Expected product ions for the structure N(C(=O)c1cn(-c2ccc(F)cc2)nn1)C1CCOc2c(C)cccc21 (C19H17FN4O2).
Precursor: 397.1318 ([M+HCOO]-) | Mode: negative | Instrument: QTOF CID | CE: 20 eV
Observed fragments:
134.041  9, 148.044  2, 162.047  9, 175.030  2, 176.038  13, 323.120  41, 351.126  100
CCS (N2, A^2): 195.5
